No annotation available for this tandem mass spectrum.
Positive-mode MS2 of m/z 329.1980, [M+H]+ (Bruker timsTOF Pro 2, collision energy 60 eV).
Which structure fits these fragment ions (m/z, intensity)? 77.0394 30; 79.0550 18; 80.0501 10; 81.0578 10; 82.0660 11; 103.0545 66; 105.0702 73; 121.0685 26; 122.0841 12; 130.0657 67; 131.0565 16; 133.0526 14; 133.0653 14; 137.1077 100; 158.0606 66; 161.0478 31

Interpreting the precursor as [M+H]+ gives M = 329.1980 - 1.0073, i.e. 328.1907 Da.
Note: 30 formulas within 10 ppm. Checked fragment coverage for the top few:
C11H24N10S +0.3 ppm, 76%
C18H24N4O2 +2.4 ppm, 95%
C13H25ClN8 +5.0 ppm, 75%
Formula C18H24N4O2 matches the most product ion signal (+2.4 ppm, 9 rings plus double bonds).
Observed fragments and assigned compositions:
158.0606 C10H8NO+, loss of C8H17N3O
137.1077 C8H13N2+, loss of C10H12N2O2
133.0653 C9H9O+, loss of C9H16N4O
130.0657 C9H8N+, loss of C9H17N3O2
122.0841 C7H10N2+, loss of C11H15N2O2
105.0702 C8H9+, loss of C10H16N4O2
103.0545 C8H7+, loss of C10H18N4O2
79.0550 C6H7+, loss of C12H18N4O2
77.0394 C6H5+, loss of C12H20N4O2; phenyl
For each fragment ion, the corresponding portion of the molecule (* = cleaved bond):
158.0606 *C(=O)N1CCc2ccc(*)cc2C1
137.1077 *CCc1c(C)nn(C)c1C
133.0653 *CCc1ccc(O)cc1C*
130.0657 *c1ccc2c(c1)CN(*)CC2
Our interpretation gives 7-hydroxy-N-[2-(1,3,5-trimethyl-1H-pyrazol-4-yl)ethyl]-1,2,3,4-tetrahydroisoquinoline-2-carboxamide (C18H24N4O2): c12ccc(O)cc1CN(C(=O)NCCc1c(C)nn(C)c1C)CC2
